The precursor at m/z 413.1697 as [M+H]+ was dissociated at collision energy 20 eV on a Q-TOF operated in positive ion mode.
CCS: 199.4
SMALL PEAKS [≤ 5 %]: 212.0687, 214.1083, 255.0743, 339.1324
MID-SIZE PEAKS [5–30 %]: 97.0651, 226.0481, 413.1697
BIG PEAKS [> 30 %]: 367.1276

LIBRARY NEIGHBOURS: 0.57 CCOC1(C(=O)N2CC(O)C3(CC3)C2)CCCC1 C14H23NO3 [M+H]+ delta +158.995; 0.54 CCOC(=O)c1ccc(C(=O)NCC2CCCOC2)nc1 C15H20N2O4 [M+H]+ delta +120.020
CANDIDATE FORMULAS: C20H23F3N2O4 (+3.5 ppm), C13H20F4N8O3 (+7.2 ppm), C12H22F6N6O3 (-8.1 ppm); 154 CHNOPSFCl formulas within 10 ppm
FORMULA: C20H23F3N2O4
FRAGMENTS: 367.1276 C18H18F3N2O3+, 339.1324 C17H18F3N2O2+, 255.0743 C12H10F3N2O+, 226.0481 C11H7F3NO+, 97.0651 C6H9O+
RDBE: 9
SMILES: c1c(C(F)(F)F)ccc2c1cc(C(=O)NCC1(C(=O)OCC)CCCOC1)n2C
